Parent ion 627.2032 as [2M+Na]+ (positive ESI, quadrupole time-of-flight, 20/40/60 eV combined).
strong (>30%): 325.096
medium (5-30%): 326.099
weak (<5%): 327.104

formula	C16H15FN2O3
